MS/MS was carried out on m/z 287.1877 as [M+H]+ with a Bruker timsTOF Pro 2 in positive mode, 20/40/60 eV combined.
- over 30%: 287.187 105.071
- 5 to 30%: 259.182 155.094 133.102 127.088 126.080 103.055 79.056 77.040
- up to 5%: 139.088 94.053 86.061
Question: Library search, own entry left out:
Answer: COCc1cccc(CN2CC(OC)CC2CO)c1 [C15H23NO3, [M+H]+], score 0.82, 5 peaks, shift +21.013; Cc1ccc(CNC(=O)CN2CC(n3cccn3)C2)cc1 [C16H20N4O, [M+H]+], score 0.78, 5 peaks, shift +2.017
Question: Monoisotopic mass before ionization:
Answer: 286.1794
Question: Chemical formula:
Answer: C16H22N4O
Question: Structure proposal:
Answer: c1(CC(C)NC2COCC2n2ccnn2)cccc(C)c1
